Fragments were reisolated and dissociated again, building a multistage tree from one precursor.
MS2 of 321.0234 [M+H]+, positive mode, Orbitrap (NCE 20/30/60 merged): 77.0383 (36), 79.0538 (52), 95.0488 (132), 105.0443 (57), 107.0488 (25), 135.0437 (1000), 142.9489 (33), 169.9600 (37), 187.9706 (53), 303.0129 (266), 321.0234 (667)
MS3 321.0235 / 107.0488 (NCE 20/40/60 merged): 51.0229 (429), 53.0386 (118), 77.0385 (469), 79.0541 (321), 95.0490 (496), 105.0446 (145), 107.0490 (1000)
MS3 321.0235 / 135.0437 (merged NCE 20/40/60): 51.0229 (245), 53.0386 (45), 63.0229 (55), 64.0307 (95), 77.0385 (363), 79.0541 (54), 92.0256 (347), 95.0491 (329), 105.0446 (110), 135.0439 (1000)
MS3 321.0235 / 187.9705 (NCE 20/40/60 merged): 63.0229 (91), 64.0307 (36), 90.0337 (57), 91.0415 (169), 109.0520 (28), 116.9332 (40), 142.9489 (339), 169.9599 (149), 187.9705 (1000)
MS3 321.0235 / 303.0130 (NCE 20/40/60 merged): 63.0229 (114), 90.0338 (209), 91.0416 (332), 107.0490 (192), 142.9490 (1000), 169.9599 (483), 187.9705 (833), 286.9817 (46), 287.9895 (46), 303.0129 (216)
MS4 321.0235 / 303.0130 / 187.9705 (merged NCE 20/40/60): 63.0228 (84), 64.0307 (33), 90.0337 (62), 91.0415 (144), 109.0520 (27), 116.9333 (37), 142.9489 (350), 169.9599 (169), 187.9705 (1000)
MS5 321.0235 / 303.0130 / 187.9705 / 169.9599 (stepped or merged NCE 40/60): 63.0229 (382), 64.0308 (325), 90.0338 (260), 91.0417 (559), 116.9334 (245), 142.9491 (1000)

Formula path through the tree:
C14H14BrN2O2+, minus C7H7BrN2O gives C7H7O+
C14H14BrN2O2+, minus C6H7BrN2 gives C8H7O2+
C14H14BrN2O2+, minus H2O gives C14H12BrN2O+
Predicted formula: C14H13BrN2O2. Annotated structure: COc1ccccc1C(=O)Nc1ccc(Br)c(C)n1. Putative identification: N-(5-bromo-6-methylpyridin-2-yl)-2-methoxybenzamide.
